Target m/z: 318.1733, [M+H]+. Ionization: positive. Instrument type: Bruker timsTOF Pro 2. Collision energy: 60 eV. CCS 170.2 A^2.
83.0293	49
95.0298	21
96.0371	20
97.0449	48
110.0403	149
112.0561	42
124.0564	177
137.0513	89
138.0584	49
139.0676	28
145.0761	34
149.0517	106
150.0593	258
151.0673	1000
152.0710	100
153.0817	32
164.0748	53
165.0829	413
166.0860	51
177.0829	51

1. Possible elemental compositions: C8H22ClF2N9 (+1.7 ppm), C16H20FN5O (+2.6 ppm), C16H28FNS2 (+4.1 ppm), C13H24FN5OS (-8.0 ppm); 22 CHNOPSFCl formulas within 10 ppm
2. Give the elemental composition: C16H20FN5O
3. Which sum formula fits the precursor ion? C16H21FN5O+
4. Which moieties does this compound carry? lactam, aniline nitrogen, benzene ring, aryl fluoride
5. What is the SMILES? O=C1CCN(Cc2n[nH]c(C(C)C)n2)c2ccc(F)cc2N1C
